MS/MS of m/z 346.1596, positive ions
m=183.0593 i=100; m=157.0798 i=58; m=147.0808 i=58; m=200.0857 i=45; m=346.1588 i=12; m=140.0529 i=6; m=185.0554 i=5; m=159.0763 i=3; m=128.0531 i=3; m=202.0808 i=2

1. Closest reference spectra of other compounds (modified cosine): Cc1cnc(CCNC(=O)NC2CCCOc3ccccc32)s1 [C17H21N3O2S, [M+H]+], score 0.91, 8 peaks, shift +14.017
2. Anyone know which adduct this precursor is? [M+H]+
3. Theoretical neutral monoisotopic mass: 345.1511
4. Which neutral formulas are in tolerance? C23H20FNO (-1.6 ppm), C18H23N3O2S (+3.6 ppm), C16H25FNO4P (+5.2 ppm), C17H22F3NO3 (-8.3 ppm), C19H24NO3P (+8.5 ppm); 56 CHNOPSFCl formulas within 10 ppm
5. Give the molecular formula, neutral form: C18H23N3O2S
6. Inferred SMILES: COc1cccc2c1CCC2NC(=O)NCCc1nc(C)c(C)s1
7. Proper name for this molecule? 1-[2-(4,5-dimethyl-1,3-thiazol-2-yl)ethyl]-3-(4-methoxy-2,3-dihydro-1H-inden-1-yl)urea
8. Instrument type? Bruker timsTOF Pro 2
9. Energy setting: 20 eV
10. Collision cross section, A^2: 186.4
